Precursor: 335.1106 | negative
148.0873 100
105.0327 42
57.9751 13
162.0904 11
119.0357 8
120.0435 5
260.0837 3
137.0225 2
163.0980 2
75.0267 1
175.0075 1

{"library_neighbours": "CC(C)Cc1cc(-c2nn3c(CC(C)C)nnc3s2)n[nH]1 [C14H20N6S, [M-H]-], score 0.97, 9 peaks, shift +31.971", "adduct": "[M-H]-", "formula": "C14H20N6S2", "groups": "thioether; pyrazole", "smiles": "CC(C)Cc1cc(-c2nn3c(CSC(C)C)nnc3s2)n[nH]1", "instrument": "Orbitrap ID-X", "collision_energy": "NCE 60"}
